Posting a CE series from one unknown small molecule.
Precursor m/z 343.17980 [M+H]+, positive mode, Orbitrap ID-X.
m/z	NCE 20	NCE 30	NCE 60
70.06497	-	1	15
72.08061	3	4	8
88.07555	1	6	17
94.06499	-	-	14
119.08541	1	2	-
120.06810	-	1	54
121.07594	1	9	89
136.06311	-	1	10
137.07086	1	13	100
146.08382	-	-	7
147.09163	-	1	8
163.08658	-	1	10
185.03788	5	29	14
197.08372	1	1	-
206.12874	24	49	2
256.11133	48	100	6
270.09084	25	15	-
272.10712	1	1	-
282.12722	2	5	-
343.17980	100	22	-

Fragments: 270.09084 C11H16N3O3S+, 256.11133 C11H18N3O2S+, 206.12874 C11H16N3O+, 185.03788 C7H9N2O2S+, 163.08658 C9H11N2O+, 121.07594 C7H9N2+, 120.06810 C7H8N2+, 94.06499 C6H8N+
Formula: C15H26N4O3S
Smiles: CCN(CC)S(=O)(=O)c1ccc(N2CCN(CCO)CC2)nc1
